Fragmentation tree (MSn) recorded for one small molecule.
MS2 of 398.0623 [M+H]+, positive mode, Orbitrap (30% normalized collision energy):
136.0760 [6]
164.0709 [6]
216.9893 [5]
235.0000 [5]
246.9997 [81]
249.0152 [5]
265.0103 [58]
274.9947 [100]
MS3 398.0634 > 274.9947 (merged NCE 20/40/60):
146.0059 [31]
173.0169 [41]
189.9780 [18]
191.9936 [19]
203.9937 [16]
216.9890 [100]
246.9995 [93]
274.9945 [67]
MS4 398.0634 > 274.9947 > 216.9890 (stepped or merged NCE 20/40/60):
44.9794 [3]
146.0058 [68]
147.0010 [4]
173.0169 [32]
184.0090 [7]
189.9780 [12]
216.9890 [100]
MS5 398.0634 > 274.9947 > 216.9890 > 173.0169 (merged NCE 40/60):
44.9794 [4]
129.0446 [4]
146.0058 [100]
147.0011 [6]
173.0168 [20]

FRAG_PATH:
C19H16N3O3S2+ -(C7H9NO)-> C12H7N2O2S2+ -(C2H2O2)-> C10H5N2S2+ -(CS)-> C9H5N2S+
{"formula": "C19H15N3O3S2", "smiles": "COc1ccccc1NC(=O)Cn1cnc2scc(-c3cccs3)c2c1=O"}
